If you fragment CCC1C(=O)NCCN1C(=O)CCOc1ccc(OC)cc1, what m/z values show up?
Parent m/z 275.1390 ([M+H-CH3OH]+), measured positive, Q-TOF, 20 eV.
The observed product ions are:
275.139; 100.0 <C15H19N2O3+>
114.092; 39.6 <C6H12NO+>
146.061; 33.5 <C9H8NO+>
217.098; 19.8 <C12H13N2O2+>
102.092; 13.8 <C5H12NO+>
100.076; 11.5 <C5H10NO+>
128.071; 8.8 <C6H10NO2+>
142.086; 7.5 <C7H12NO2+>
143.095; 6.3 <C7H13NO2+>
86.061; 4.3 <C4H8NO+>
85.052; 3.6 <C4H7NO+>
112.076; 2.4 <C6H10NO+>
248.128; 2.3 <C14H18NO3+>
